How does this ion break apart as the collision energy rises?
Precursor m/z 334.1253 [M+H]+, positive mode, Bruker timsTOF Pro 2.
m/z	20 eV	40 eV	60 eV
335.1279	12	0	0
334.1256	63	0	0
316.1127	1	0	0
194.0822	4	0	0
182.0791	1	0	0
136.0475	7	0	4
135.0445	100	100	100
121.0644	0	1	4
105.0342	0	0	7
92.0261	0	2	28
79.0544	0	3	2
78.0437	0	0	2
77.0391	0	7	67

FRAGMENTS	135.0445 C8H7O2+; 92.0261 C6H4O+; 77.0391 C6H5+
FORMULA	C18H17F2NO3
SMILES	COc1ccccc1C(=O)N1CC(O)CC1c1cc(F)ccc1F
